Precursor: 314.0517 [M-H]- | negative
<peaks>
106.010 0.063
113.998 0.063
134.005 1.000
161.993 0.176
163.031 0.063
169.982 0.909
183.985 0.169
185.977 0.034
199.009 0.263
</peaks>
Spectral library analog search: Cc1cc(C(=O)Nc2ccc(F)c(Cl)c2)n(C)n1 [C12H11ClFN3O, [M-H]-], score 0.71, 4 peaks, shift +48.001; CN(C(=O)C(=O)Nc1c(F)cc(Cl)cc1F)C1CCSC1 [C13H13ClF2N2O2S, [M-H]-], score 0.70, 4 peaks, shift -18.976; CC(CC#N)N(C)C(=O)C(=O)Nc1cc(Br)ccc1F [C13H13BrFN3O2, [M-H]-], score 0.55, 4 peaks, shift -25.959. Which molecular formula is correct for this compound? C13H12ClF2N3O2. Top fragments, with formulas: 169.982 C7H2ClFNO-, 161.993 C6H3ClF2N-, 134.005 C7HFNO-, 106.010 C6HFN-. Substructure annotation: amide, nitrile, benzene ring, aryl fluoride, aryl chloride. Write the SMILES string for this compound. N(C)(C(=O)C(=O)Nc1c(F)cc(Cl)cc1F)C(C)CC#N. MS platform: Bruker timsTOF Pro 2. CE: 40 eV. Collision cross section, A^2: 168.1.
